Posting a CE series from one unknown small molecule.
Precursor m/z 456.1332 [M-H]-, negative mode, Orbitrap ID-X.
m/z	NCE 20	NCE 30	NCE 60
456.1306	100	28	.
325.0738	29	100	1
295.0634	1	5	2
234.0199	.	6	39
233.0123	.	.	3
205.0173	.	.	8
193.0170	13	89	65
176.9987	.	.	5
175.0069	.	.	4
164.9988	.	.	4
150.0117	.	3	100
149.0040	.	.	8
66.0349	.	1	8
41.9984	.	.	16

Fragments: 325.0738 C18H14ClN2O2-, 193.0170 C9H6ClN2O-, 150.0117 C8H5ClN-, 41.9984 CNO-
Formula: C23H24ClN3O5
Smiles: O=C(NC(Cc1ccccc1)C(O)C(=O)N1CC(O)C(O)C1)c1cc2cc(Cl)ccc2[nH]1
Name: Ingliforib
